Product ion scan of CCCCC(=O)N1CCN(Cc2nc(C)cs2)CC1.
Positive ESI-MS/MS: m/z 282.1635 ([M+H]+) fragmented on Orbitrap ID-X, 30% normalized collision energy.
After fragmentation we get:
99.092 47; 112.022 17; 128.107 6; 183.149 100; 198.106 51; 282.164 6
